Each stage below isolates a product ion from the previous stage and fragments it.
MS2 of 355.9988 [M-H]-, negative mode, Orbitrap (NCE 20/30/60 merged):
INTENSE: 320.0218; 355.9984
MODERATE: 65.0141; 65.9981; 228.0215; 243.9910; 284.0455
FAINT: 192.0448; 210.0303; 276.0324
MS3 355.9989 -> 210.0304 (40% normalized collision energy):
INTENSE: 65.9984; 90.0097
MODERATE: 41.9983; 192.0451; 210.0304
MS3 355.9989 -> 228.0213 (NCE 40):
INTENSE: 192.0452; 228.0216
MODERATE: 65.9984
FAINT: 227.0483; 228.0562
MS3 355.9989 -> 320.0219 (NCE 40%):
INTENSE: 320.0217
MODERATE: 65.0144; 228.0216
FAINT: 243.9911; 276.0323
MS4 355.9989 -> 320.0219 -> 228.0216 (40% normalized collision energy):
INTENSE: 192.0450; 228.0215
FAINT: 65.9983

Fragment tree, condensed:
C17H8Cl2N3O2- -(C6H4Cl2)-> C11H4N3O2-
C17H8Cl2N3O2- -(ClH)-> C17H7ClN3O2-
- Molecular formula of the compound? C17H9Cl2N3O2
- Annotation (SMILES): N#CC(=C(O)c1ccc(Cl)cc1Cl)c1nc2ccccc2c(=O)[nH]1
- Name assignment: Ciliobrevin A
